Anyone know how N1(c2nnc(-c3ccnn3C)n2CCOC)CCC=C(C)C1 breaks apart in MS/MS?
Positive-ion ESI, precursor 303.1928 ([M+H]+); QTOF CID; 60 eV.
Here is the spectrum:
mz = [177.0892,108.0564,136.0626,107.0485,148.0628,120.0567,150.0778,106.0411,123.0670,95.0617,109.0530,121.0516];
y = [100,27,22,18,16,15,12,12,10,10,9,9];
